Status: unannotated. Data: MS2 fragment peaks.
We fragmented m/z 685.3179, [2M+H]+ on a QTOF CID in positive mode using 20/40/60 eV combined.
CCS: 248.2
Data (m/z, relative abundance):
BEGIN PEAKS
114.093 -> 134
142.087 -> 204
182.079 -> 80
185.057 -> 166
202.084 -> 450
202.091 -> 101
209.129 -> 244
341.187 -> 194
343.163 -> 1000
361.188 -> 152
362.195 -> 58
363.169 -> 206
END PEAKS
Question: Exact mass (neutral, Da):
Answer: 342.1555
Question: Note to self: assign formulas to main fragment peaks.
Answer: 202.084 C10H11F3N+, 185.057 C10H8F3+, 142.087 C7H12NO2+
Question: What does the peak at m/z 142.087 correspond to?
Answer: C7H12NO2+
Question: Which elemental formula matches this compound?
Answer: C17H21F3N2O2
Question: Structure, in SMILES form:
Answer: CCC(C)C(=O)NCC(=O)NC1CC1c1ccccc1C(F)(F)F
